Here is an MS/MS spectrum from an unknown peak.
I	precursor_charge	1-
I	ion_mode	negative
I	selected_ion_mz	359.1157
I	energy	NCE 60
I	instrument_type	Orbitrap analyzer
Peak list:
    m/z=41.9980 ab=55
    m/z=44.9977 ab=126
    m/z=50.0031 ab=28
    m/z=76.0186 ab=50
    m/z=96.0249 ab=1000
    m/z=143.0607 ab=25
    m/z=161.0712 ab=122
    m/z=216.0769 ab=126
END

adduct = [M+HCOO]-
precursor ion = C17H16FN4O4-
fragments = 216.0769 C11H10N3O2-, 96.0249 C5H3FN-, 41.9980 CNO-
diagnostic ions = 41.9980 = cyanate
formula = C16H15FN4O2
rdbe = 11
smiles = O=C(NCc1cncc(N2CCCC2=O)c1)c1cncc(F)c1
